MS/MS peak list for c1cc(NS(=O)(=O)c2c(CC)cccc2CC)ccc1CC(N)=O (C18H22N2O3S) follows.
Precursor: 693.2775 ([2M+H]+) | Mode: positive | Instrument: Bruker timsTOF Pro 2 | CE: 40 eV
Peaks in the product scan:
106.065:49[C7H8N+] 133.102:13[C10H13+] 149.072:11[C8H9N2O+] 150.079:100[C8H10N2O+] 165.066:4 181.068:15[C10H13OS+] 238.160:21 302.122:92[C17H20NO2S+] 347.143:83[C18H23N2O3S+]
Collision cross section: 256.4
